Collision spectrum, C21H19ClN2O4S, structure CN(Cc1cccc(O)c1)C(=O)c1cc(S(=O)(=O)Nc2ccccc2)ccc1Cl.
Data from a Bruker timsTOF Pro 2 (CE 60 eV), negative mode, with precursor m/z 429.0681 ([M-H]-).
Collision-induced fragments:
m/z 264.997 intensidad 9; m/z 237.081 intensidad 93; m/z 236.070 intensidad 10; m/z 230.029 intensidad 100 [C12H8NO2S-]; m/z 208.076 intensidad 11 [C14H10NO-]
m/z 180.059 intensidad 14; m/z 92.051 intensidad 94 [C6H6N-]; m/z 91.043 intensidad 24 [C6H5N-]
